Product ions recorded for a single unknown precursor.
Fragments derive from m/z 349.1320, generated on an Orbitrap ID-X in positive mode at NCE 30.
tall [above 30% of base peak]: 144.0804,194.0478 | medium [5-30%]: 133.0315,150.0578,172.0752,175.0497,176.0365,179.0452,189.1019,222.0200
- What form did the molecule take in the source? [M+H]+
- Top-ranked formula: C16H20N4O3S
- Which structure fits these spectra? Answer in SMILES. O=S(C)(=O)C1CCN(C(=O)Cc2nnn(-c3ccccc3)c2C)C1
